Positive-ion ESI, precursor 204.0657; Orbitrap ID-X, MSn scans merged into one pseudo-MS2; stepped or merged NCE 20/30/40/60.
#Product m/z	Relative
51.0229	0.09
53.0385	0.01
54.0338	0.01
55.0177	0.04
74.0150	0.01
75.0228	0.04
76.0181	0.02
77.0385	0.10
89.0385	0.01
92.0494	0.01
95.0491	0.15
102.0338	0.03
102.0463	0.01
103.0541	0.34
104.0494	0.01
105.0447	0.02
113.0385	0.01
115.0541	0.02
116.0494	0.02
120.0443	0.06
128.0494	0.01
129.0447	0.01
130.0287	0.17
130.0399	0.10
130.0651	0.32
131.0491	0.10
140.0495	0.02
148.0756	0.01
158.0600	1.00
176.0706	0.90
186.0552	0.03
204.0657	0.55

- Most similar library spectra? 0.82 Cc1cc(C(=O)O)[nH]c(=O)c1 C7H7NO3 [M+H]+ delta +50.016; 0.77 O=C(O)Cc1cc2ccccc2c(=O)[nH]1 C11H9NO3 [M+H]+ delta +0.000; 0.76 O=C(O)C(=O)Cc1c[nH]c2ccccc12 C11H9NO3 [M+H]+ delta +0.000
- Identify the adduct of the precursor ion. [M+H]+
- Possible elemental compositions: C11H9NO3 (+0.9 ppm), C9H11F2NS (+2.0 ppm), C6H12F3NOS (-3.7 ppm), C8H10FNO4 (-4.7 ppm)
- What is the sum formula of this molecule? C11H9NO3
- Peak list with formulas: 176.0706 C10H10NO2+, 158.0600 C10H8NO+, 130.0651 C9H8N+
- Translate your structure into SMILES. Cc1c(C(=O)O)[nH]c(=O)c2ccccc12
